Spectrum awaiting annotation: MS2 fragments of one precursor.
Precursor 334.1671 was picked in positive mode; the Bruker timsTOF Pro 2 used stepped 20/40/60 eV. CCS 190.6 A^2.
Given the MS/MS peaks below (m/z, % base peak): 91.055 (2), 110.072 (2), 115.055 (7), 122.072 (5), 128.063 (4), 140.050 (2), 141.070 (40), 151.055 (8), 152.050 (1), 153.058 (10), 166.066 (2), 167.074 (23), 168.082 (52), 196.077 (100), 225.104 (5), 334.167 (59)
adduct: [M+H]+
neutral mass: 333.1590
precursor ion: C19H20N5O+
fragments: 196.077 C13H10NO+; 168.082 C12H10N+; 167.074 C12H9N+
formula: C19H19N5O
rdbe: 13
groups: amide, benzene ring, pyridine
smiles: Cc1nc(-c2ccccc2)ccc1C(=O)NCc1nnc2n1CCC2
